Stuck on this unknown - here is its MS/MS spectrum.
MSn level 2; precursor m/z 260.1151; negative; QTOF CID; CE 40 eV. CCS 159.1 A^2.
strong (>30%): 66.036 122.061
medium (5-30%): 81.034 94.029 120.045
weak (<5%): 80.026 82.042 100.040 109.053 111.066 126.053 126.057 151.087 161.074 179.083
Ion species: [M-H]-. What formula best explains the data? C12H15N5O2. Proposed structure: CN(Cc1nnc[nH]1)C(=O)c1onc2c1CCCC2.
